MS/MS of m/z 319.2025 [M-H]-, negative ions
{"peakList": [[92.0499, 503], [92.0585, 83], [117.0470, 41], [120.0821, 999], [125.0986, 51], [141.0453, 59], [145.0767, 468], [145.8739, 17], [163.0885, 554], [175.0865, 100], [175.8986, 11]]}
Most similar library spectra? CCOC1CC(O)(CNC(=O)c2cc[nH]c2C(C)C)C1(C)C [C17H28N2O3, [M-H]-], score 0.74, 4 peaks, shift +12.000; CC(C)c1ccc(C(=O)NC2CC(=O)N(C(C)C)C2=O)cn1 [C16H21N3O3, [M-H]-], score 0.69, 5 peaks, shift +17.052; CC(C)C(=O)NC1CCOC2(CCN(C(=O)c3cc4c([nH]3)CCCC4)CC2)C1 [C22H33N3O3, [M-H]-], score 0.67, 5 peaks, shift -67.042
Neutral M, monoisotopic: 320.2100
Provide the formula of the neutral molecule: C18H28N2O3
Which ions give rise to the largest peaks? 163.0885 C9H11N2O-, 145.0767 C9H9N2-, 125.0986 C8H13O-, 120.0821 C8H10N-, 92.0499 C6H6N-
Canonical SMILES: CC(C)(CNC(=O)c1cc2c([nH]1)CCCC2)C1(O)CCOCC1
MS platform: Bruker timsTOF Pro 2
CE: 60 eV
CCS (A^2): 191.7
